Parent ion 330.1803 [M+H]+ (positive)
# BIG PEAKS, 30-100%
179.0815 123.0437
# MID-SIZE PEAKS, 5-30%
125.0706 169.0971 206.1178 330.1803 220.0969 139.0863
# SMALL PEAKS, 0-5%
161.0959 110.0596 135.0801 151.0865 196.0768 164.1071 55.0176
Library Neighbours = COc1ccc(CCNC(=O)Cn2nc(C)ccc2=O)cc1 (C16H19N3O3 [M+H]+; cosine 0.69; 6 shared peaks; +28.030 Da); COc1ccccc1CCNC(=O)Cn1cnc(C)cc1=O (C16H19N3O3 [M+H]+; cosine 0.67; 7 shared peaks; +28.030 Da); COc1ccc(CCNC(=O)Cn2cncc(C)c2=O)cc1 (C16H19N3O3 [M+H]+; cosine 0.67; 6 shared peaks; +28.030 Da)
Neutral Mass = 329.1739
Candidate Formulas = C10H27N5O5S (-0.8 ppm), C11H20FN9O2 (+1.9 ppm), C18H26ClF2N (+2.6 ppm), C18H23N3O3 (-2.8 ppm), C12H28ClN3O5 (+3.9 ppm); 17 CHNOPSFCl formulas within 5 ppm
Formula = C18H23N3O3
Smiles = COc1cccc(CCNC(=O)Cn2cnc(C(C)C)cc2=O)c1
Instrument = Orbitrap ID-X
Collision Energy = NCE 30
